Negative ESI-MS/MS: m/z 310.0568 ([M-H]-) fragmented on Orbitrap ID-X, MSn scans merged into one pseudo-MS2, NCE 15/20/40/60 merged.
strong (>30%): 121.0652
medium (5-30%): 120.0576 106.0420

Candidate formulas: C10H13F3N3O3P (-1.9 ppm), C14H17NO3S2 (-2.9 ppm), C12H8F3N5O2 (+3.4 ppm), C14H14FNO4S (+4.2 ppm), C13H17Cl2F2NO (-4.7 ppm); 28 CHNOPSFCl formulas within 5 ppm. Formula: C14H17NO3S2. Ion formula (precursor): C14H16NO3S2-. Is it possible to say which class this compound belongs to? Phenol ethers. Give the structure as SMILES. Cc1cc(C)cc(OCCNS(=O)(=O)c2cccs2)c1.
